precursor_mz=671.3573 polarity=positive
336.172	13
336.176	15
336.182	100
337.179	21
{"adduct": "[2M+H]+", "neutral_mass": "335.1746", "formula": "C19H21N5O", "instrument": "Bruker timsTOF Pro 2", "collision_energy": "20 eV"}
